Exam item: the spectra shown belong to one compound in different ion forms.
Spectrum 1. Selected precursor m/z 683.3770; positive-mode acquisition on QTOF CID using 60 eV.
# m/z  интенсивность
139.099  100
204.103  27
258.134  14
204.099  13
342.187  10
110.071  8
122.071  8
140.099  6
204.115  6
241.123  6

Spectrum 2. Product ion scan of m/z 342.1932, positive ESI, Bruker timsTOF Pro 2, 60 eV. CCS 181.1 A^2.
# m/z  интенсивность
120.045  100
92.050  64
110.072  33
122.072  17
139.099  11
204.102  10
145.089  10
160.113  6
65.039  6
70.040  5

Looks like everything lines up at 341.1849 from 683.3770 as [2M+H]+, 341.1859 from 342.1932 as [M+H]+ neutral.
Q: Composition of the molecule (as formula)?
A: C18H23N5O2
Q: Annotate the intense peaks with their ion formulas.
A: from the [2M+H]+ precursor, 258.134 C13H16N5O+, 204.103 C12H14NO2+, 139.099 C6H11N4+, 122.071 C6H8N3+, 110.071 C5H8N3+
Q: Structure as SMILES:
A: CC(C)(C)C(=O)Nc1ccccc1C(=O)NCc1nncn1C1CC1
